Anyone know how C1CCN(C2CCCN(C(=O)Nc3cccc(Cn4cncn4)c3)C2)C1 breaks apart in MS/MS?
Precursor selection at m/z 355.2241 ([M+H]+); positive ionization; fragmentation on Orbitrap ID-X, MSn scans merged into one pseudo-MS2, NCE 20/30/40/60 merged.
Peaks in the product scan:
55.054 49 C4H7+
56.049 178 C3H6N+
82.065 97 C5H8N+
84.081 879 C5H10N+
112.076 144 C6H10NO+
132.044 197 C8H6NO+
153.138 93 C9H17N2+
155.154 106 C9H19N2+
181.133 999 C10H17N2O+
201.077 75 C10H9N4O+
284.151 93 C15H18N5O+
355.223 507 C19H27N6O+
